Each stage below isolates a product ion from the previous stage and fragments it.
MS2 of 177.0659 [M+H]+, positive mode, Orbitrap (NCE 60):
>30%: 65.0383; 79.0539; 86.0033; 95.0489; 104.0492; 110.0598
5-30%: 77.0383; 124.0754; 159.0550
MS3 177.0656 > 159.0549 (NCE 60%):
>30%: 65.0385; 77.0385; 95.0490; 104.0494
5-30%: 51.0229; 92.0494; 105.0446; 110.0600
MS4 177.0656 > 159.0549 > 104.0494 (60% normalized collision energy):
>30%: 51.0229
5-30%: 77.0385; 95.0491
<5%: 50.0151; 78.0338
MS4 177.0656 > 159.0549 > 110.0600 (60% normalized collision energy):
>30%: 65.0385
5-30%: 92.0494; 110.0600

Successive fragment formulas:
C9H9N2O2+ -(H2O)-> C9H7N2O+ -(C2HNO)-> C7H6N+
Formula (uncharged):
C9H8N2O2
Q: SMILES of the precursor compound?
Cc1ccn2ncc(C(=O)O)c2c1
